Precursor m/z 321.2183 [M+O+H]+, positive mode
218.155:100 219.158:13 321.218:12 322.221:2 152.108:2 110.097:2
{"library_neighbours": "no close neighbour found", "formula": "C18H28N2O2", "smiles": "Cc1cccc(OCCNC2CCCC2N2CCC(O)C2)c1", "instrument": "Bruker timsTOF Pro 2", "collision_energy": "20 eV", "ccs": "174.8"}
